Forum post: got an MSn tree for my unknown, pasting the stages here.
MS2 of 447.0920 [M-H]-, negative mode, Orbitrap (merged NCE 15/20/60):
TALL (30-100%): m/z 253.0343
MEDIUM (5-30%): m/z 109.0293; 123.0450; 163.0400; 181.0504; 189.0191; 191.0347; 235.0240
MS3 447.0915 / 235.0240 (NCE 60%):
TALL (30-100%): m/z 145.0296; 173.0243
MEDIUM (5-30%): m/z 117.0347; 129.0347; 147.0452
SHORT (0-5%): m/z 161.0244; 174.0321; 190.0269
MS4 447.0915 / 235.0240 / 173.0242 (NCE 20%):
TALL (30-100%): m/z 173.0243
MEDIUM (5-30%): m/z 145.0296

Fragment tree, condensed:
C21H19O11-, minus C10H12O5 gives C11H7O6-, minus CH2O3 gives C10H5O3-
FORMULA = C21H20O11
CLASS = Phenylpropanoids and polyketides > Cinnamic acids and derivatives > Hydroxycinnamic acids and derivatives
NP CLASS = Shikimates and Phenylpropanoids / Phenylpropanoids (C6-C3)
SMILES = COc1ccc(C=CC(=O)OC(C(=O)O)C(O)(Cc2ccc(O)c(O)c2)C(=O)O)cc1O
NAME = Cimicifugic acid B
REPORTED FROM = Actaea racemosa, Actaea simplex, among others
